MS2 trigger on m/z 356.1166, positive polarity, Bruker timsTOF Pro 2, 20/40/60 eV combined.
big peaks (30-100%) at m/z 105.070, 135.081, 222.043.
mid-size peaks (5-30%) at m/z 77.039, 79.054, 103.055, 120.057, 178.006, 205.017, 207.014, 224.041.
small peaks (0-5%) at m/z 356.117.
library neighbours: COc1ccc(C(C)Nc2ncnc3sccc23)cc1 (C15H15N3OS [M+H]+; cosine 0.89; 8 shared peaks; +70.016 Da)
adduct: [M+H]+
formula: C19H18ClN3O2
fragments: 222.043 C10H9ClN3O+; 135.081 C9H11O+; 105.070 C8H9+
diagnostic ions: 77.039 = phenyl
rdbe: 12
smiles: COc1cccc(C(C)NC(=O)c2c[nH]nc2-c2ccc(Cl)cc2)c1
